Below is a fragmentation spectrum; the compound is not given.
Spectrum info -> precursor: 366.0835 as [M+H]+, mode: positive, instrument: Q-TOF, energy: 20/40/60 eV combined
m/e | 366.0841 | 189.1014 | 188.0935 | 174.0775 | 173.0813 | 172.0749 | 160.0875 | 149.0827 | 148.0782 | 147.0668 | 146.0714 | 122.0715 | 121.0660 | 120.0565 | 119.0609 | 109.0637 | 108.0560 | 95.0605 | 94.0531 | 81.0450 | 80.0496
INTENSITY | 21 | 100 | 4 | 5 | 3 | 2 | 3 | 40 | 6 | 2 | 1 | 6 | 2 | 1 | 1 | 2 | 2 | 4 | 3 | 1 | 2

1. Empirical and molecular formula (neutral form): C15H13F2N5O2S
2. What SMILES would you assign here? Cc1ccc(-n2nc(C)cc2NS(=O)(=O)c2ccc(F)cc2F)nn1
